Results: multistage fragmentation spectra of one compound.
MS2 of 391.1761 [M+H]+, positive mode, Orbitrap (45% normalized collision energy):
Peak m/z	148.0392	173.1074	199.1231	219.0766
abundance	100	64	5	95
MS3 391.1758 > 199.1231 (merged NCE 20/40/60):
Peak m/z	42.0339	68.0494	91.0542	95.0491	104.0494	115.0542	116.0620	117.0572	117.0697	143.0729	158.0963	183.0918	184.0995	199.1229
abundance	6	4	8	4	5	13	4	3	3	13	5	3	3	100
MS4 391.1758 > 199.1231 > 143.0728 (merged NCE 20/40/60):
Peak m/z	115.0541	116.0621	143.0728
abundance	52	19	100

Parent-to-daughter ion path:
C22H23N4O3+ -(C9H8N2O3)-> C13H15N2+
formula: C22H22N4O3
smiles: Cc1nn(CCNC(=O)Cn2c(=O)oc3ccccc32)c(C)c1-c1ccccc1
